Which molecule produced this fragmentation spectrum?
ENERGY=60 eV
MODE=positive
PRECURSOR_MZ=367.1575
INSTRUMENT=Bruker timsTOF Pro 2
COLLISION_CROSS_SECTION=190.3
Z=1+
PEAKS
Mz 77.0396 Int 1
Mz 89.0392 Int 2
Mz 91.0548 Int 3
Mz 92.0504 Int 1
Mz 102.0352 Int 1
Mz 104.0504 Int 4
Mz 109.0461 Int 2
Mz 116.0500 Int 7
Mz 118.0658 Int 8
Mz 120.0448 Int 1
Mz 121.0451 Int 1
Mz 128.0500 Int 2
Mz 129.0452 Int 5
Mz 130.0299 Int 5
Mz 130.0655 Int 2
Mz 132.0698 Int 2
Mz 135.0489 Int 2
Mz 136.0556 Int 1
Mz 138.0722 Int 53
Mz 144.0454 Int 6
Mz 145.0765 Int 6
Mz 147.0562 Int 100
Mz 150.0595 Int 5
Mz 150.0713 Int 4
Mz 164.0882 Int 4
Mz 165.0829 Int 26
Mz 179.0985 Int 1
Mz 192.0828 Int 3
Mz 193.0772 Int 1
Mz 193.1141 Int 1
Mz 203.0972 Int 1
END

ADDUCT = [M+H]+
FORMULA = C20H19FN4O2
GROUPS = amide; secondary amine; benzene ring; pyrimidine; aryl fluoride
SMILES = c1(NC(=O)CCn2cnc3ccccc3c2=O)ccc2c(c1F)CCNC2
